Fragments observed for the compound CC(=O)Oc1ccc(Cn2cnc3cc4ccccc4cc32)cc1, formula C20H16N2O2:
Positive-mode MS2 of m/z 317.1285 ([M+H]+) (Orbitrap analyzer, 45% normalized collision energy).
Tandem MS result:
  149.0597,100
  121.0648,57
  168.0683,9
  237.0804,3
  81.0698,3
